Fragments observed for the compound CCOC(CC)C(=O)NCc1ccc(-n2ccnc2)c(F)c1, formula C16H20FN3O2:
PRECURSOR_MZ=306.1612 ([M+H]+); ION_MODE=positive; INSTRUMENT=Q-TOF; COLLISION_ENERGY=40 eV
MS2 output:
> 30 %: 176.075 [C10H9FN2+], 202.078 [C11H9FN3+], 232.125 [C13H15FN3+]
5–30 %: 148.056, 175.067 [C10H8FN2+], 190.078 [C10H9FN3+], 218.073 [C11H9FN3O+], 248.084 [C12H11FN3O2+], 306.162 [C16H21FN3O2+]
≤ 5 %: 135.049 [C8H6FN+], 246.104 [C13H13FN3O+], 260.120 [C14H15FN3O+]
CCS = 182.6
